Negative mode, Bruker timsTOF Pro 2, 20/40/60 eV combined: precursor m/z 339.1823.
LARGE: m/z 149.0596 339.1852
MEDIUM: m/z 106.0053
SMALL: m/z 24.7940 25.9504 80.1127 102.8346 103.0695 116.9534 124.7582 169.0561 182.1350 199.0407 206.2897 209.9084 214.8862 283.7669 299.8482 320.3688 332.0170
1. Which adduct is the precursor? [M-H]-
2. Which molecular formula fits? C19H24N4O2
3. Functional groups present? tertiary amine; nitrile; benzene ring; morpholine
4. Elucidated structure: CC(C)c1nc(C#N)c(NCC(c2ccccc2)N2CCOCC2)o1
